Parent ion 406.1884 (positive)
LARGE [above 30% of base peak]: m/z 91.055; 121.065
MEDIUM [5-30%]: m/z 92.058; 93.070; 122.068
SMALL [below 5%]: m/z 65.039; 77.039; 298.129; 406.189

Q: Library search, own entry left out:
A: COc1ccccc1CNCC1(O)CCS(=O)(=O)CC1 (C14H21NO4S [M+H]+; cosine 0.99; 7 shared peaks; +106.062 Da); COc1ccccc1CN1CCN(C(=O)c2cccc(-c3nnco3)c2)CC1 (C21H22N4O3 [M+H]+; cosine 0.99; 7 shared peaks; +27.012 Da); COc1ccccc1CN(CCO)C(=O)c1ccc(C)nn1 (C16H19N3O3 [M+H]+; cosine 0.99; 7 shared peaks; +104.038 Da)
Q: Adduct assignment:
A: [M+H]+
Q: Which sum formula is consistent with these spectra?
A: C22H23N5O3
Q: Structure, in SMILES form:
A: CCCCn1c(=O)[nH]c(=O)c2c1nc(-c1ccccn1)n2Cc1ccccc1OC
Q: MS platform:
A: Bruker timsTOF Pro 2
Q: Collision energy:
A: 20/40/60 eV combined
Q: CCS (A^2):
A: 197.1
